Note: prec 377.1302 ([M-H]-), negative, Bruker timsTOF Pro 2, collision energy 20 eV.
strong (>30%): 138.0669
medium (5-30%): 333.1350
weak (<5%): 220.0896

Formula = C17H22N4O4S
Fragments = 138.0669 C6H8N3O-
Groups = amide; tertiary amine; sulfonamide; benzene ring; piperazine
Name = 2-{4-[(1,2-benzoxazol-3-yl)methanesulfonyl]piperazin-1-yl}-N-cyclopropylacetamide
Smiles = O=C(CN1CCN(S(=O)(=O)Cc2noc3ccccc23)CC1)NC1CC1
